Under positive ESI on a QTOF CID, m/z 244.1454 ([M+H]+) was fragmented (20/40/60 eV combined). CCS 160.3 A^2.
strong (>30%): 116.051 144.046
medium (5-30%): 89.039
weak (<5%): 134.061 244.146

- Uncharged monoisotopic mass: 243.1372
- Formula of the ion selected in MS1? C14H18N3O+
- What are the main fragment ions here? 144.046 C9H6NO+, 116.051 C8H6N+
- Formula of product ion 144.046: C9H6NO+
- What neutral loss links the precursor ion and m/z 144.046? C5H12N2
- Which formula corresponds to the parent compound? C14H17N3O
- Which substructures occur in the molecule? amide; secondary amine; benzene ring; indole; piperazine
- Annotation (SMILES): CC1CN(C(=O)c2cccc3cc[nH]c23)CCN1
